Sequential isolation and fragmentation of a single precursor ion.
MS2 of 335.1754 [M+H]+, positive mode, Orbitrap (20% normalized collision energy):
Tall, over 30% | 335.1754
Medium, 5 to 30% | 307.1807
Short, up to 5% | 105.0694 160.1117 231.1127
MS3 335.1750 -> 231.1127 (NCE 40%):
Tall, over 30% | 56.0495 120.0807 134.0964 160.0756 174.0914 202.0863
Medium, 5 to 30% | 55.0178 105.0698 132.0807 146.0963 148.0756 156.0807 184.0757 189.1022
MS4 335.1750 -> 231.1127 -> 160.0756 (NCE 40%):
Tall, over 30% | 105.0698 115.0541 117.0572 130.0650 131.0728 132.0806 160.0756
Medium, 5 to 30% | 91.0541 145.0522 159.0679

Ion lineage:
C21H23N2O2+ -(C8H8)-> C13H15N2O2+ -(C3H5NO)-> C10H10NO+
1. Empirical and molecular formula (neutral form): C21H22N2O2
2. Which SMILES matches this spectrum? Cc1ccc(N2C(=O)CC(N3CCc4ccccc4C3)C2=O)cc1C
